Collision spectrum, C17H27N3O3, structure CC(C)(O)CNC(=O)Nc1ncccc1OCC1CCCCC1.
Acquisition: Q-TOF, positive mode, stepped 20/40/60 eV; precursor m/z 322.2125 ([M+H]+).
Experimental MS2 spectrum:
m=72.0810;h=17 C4H10N+ / m=93.0449;h=7 C5H5N2+ / m=94.0289;h=22 C5H4NO+ / m=97.1012;h=3 C7H13+ / m=111.0555;h=94 C5H7N2O+ / m=137.0350;h=98 C6H5N2O2+ / m=207.1494;h=10 C12H19N2O+ / m=208.1088;h=12 C10H14N3O2+ / m=233.1291;h=32 C13H17N2O2+ / m=304.2028;h=100 C17H26N3O2+ / m=322.2135;h=82 C17H28N3O3+
CCS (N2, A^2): 179.9
